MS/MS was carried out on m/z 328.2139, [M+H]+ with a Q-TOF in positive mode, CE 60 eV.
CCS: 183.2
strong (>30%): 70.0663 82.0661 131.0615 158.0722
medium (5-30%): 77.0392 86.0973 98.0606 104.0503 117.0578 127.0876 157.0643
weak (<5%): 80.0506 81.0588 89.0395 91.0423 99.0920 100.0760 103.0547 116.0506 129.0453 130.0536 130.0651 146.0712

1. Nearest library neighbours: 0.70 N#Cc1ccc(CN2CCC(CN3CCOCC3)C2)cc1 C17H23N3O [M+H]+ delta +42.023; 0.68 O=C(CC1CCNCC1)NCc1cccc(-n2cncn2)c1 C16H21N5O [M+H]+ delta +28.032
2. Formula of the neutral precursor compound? C18H25N5O
3. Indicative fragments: 77.0392 = phenyl, 70.0663 = pyrrolinium (proline/pyrrolidine immonium)
4. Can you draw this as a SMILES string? CC(C)(C)NC(=O)C1CCCN1Cc1ncnn1-c1ccccc1
5. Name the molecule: N-tert-butyl-1-[(1-phenyl-1H-1,2,4-triazol-5-yl)methyl]pyrrolidine-2-carboxamide
